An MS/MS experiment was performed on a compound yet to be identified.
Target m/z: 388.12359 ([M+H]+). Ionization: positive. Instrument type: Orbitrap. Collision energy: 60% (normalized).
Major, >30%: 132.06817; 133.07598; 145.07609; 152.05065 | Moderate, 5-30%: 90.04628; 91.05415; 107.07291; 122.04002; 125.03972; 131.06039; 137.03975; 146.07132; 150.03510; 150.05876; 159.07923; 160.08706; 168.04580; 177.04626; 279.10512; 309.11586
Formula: C18H18FN5O2S
Smiles: COc1cc(F)ccc1-c1ncnc(Nc2cccc(CS(C)(=N)=O)c2)n1
Name: Atuveciclib
